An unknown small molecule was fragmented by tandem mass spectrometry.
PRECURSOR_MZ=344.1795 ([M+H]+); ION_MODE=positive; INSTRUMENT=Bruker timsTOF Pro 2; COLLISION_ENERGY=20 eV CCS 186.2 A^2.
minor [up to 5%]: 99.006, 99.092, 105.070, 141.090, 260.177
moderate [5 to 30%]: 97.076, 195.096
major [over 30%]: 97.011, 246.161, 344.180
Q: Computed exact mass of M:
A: 343.1718
Q: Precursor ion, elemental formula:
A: C19H26N3OS+
Q: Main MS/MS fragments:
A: 246.161 C14H20N3O+; 195.096 C10H15N2S+; 97.011 C5H5S+
Q: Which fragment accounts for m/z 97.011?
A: C5H5S+
Q: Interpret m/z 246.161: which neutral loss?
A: C5H6S
Q: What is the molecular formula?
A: C19H25N3OS
Q: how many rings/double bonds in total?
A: 9
Q: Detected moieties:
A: amide, tertiary amine, benzene ring, piperazine, thiophene
Q: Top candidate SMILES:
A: c1ccc(CN2CCN(CC(=O)NCc3ccc(C)cc3)CC2)s1
